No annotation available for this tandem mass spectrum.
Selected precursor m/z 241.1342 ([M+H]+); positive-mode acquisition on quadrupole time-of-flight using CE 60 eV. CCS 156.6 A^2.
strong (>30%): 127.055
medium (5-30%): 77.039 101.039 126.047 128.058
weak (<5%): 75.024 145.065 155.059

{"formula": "C15H16N2O", "smiles": "O=C(c1ccc2ccccc2c1)N1CCNCC1"}
